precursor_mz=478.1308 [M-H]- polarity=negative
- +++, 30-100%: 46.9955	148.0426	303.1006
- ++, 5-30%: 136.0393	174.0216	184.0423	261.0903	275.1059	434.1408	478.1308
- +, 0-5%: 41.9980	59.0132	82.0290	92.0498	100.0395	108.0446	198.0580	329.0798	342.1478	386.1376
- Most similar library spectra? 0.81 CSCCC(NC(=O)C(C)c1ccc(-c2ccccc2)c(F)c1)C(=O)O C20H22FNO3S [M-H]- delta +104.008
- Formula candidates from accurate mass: C14H20ClF6N9O (-0.6 ppm), C18H26FN3O9S (+1.5 ppm), C26H25NO6S (-4.6 ppm), C23H22N5O5P (+4.6 ppm); 158 CHNOPSFCl formulas within 5 ppm
- State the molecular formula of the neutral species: C26H25NO6S
- Sum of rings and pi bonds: 15
- Output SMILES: CSCCC(NC(=O)Cc1c(C)c2cc3c(-c4ccc(C)cc4)coc3cc2oc1=O)C(=O)O
- Compound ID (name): EiM07-29218
- MS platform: Orbitrap ID-X
- Energy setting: NCE 20/30/60 merged
